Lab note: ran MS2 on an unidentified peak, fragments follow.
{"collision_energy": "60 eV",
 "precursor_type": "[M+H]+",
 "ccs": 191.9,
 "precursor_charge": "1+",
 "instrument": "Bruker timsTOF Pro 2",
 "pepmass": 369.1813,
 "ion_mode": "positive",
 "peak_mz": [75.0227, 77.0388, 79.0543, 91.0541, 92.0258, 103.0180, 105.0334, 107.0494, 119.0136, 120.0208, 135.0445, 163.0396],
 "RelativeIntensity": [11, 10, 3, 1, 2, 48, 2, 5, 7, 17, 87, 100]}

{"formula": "C21H24N2O4", "groups": "ester, amide, methoxy, tertiary amine, benzene ring, morpholine", "smiles": "COC(=O)c1ccc(C(=O)NCc2ccc(CN3CCOCC3)cc2)cc1"}
